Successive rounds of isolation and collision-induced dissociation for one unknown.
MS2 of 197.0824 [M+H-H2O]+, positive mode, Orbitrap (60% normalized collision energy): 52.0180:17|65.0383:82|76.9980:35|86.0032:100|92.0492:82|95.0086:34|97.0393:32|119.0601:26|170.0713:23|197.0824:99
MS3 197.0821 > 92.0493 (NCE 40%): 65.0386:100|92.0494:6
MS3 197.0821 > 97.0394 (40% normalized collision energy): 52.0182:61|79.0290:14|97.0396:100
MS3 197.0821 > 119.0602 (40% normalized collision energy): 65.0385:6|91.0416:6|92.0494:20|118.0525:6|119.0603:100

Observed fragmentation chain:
C11H9N4+ -(C5H3N3)-> C6H6N+
C11H9N4+ -(C4H2N2)-> C7H7N2+
Formula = C11H10N4O
Class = Benzenoids > Benzene and substituted derivatives > Anilides
Smiles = Nc1ccccc1NC(=O)c1cnccn1
Name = BG45
